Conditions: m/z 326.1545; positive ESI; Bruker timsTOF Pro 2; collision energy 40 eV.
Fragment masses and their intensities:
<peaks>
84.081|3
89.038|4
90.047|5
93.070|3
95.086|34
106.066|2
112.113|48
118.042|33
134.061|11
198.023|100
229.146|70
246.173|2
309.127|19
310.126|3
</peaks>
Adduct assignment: [M+H]+
Formula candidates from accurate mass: C10H18F3N7O2 (-0.6 ppm), C15H23N3O3S (+3.7 ppm), C18H19F4N (+5.7 ppm), C12H27N3O3S2 (-6.6 ppm); 36 CHNOPSFCl formulas within 10 ppm
Candidate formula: C15H23N3O3S
Formula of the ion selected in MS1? C15H24N3O3S+
Neutral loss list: H3N (ammonia) to 309.127
Characteristic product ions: 84.081 = tetrahydropyridinium (piperidine type)
Groups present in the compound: amide; primary amine; sulfonamide; benzene ring; piperidine
Tentative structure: CC(N)C1CCCCN1C(=O)c1cccc(CS(N)(=O)=O)c1
